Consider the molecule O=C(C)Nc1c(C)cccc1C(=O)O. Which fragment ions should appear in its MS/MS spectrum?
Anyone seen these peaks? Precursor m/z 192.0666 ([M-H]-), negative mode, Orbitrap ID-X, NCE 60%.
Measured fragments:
less abundant (5-30%)	44.9978
abundant (30-100%)	106.0659,41.0029
